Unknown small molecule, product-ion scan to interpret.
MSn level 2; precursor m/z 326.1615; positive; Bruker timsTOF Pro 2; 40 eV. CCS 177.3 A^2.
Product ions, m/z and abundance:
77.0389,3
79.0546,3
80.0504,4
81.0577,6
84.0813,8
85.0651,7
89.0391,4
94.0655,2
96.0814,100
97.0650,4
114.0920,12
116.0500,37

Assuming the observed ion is [M+H]+, M is 326.1615 - 1.0073 = 325.1542 Da.
Of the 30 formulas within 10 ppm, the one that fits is C17H19N5O2 (+1.1 ppm, RDBE 11).
Proposed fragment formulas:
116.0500 C8H6N+, loss of C9H14N4O2
114.0920 C6H12NO+, loss of C11H8N4O
96.0814 C6H10N+, loss of C11H10N4O2
85.0651 C5H9O+, loss of C12H11N5O
84.0813 C5H10N+, loss of C12H10N4O2; tetrahydropyridinium (piperidine type)
81.0577 C5H7N+, loss of C12H13N4O2
80.0504 C5H6N+, loss of C12H14N4O2
Fragments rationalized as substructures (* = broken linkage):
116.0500 *Cc1ccc(C#N)cc1
114.0920 *CC1(O)CCCN(*)C1
Everything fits 4-(2-{3-hydroxy-3-[(1H-1,2,3-triazol-1-yl)methyl]piperidin-1-yl}-2-oxoethyl)benzonitrile, C17H19N5O2, SMILES N#Cc1ccc(CC(=O)N2CCCC(O)(Cn3ccnn3)C2)cc1.
